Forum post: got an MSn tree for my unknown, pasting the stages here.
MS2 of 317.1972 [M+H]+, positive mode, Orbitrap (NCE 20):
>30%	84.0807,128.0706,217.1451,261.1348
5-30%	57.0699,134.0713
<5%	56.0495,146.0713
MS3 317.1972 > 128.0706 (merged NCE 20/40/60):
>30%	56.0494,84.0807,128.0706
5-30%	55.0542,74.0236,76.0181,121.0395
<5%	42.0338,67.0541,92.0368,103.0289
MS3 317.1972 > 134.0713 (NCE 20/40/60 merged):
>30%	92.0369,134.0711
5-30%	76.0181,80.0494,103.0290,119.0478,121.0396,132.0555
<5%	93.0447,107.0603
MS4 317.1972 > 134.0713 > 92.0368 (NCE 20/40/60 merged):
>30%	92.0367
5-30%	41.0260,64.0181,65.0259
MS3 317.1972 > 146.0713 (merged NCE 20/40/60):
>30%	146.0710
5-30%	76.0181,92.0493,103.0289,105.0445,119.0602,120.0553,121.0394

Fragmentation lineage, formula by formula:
C17H25N4O2+ -(C11H15N3)-> C6H10NO2+
C17H25N4O2+ -(C10H17NO2)-> C7H8N3+ -(C2H4N)-> C5H4N2+
C17H25N4O2+ -(C9H17NO2)-> C8H8N3+
FORMULA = C17H24N4O2
SMILES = c1(N(C)C2CCN(C(=O)OC(C)(C)C)CC2)cc(C#N)ccn1
